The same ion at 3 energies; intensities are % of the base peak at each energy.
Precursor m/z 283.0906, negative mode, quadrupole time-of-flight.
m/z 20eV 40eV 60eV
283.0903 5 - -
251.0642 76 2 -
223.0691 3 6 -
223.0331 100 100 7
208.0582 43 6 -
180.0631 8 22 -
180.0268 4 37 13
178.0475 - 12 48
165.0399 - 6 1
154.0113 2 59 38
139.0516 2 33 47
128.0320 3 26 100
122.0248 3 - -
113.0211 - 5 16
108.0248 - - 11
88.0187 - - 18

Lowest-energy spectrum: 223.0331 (C10H5F2N2O2-) on top. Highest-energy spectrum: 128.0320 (C6H4F2N-) on top.
adduct: [M-H]-
formula: C13H14F2N2O3
smiles: COC(=O)N1CCCC1C(=O)Nc1ccc(F)c(F)c1
name: methyl 2-[(3,4-difluorophenyl)carbamoyl]pyrrolidine-1-carboxylate
